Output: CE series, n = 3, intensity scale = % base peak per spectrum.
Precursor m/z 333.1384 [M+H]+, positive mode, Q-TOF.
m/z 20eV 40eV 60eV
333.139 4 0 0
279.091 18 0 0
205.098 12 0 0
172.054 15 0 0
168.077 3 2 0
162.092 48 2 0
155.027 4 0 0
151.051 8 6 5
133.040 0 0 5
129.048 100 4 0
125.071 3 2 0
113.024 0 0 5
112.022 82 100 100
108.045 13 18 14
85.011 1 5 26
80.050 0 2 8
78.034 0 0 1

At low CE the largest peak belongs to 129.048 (C5H9N2S+); by high CE, 112.022 (C5H6NS+) is largest.
Fragments: 279.091 C12H15N4O2S+, 205.098 C11H13N2O2+, 172.054 C6H10N3OS+, 162.092 C10H12NO+, 129.048 C5H9N2S+, 112.022 C5H6NS+, 108.045 C6H6NO+
Formula: C16H20N4O2S
Name: 1-{[6-(cyclopropylmethoxy)pyridin-3-yl]methyl}-3-[1-(1,3-thiazol-4-yl)ethyl]urea
Smiles: CC(NC(=O)NCc1ccc(OCC2CC2)nc1)c1cscn1
